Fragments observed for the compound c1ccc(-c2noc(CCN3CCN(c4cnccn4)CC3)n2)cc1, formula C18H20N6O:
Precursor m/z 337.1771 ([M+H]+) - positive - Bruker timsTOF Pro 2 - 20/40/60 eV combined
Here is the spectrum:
strong (>30%): 177.115 [C9H13N4+] 148.088 [C8H10N3+]
medium (5-30%): 337.177 [C18H21N6O+] 162.091 122.072 [C6H8N3+]
weak (<5%): 146.072 [C8H8N3+] 134.072 [C7H8N3+] 120.056 [C6H6N3+] 82.067 [C5H8N+] 79.030 [C4H3N2+]
Collision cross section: 184.6
